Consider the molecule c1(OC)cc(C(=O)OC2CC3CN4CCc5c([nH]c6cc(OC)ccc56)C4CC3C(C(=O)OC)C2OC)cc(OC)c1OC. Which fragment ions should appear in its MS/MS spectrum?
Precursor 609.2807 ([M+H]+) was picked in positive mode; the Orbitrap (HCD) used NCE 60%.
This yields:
79.054:6[C6H7+] 124.052:5[C7H8O2+] 130.065:4[C9H8N+] 131.073:11[C9H9N+] 139.075:11[C8H11O2+] 143.073:12[C10H9N+] 144.080:4[C10H10N+] 147.080:4 152.047:16[C8H8O3+] 159.068:24[C10H9NO+] 160.076:8[C10H10NO+] 167.070:9[C9H11O3+] 174.091:100[C11H12NO+] 185.081:5[C9H13O4+] 192.102:4[C11H14NO2+] 195.065:79[C10H11O4+]
